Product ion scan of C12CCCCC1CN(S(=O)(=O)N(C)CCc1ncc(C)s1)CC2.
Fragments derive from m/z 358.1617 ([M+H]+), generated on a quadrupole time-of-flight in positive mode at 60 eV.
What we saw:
112.0220 / 100 C5H6NS+ | 126.0376 / 36 C6H8NS+ | 114.0376 / 12 C5H8NS+ | 73.0107 / 12 | 219.0258 / 11 C7H11N2O2S2+ | 108.0119 / 10 C2H6NO2S+ | 85.0107 / 8 | 155.0646 / 8 C7H11N2S+ | 109.1014 / 8 C8H13+ | 114.0177 / 5 | 67.0542 / 5 C5H7+ | 138.1283 / 4 C9H16N+ | 72.0028 / 3 | 81.0702 / 2 C6H9+
CCS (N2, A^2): 184.0
